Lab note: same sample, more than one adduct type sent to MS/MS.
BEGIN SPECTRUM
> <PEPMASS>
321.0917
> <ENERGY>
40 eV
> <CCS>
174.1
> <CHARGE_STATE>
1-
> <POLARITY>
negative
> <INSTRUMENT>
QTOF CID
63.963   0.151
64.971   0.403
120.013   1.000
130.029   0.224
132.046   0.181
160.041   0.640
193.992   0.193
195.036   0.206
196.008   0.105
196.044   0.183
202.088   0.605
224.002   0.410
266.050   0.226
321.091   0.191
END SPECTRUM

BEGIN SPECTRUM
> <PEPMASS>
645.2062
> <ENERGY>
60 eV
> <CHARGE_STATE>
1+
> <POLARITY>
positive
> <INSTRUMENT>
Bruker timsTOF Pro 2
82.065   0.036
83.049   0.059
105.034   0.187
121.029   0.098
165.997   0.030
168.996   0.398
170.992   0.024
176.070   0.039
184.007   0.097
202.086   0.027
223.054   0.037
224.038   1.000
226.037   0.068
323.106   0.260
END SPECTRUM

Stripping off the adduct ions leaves 322.0990 from 321.0917 as [M-H]-; 322.0995 from 645.2062 as [2M+H]+.
FORMULA: C15H18N2O4S
FRAGMENTS: from the [2M+H]+ precursor, 224.038 C10H10NO3S+, 184.007 C7H6NO3S+, 168.996 C7H5O3S+, 105.034 C7H5O+, 83.049 C5H7O+
SMILES: C=CCNS(=O)(=O)c1cccc(C(=O)N2C3COCC2C3)c1
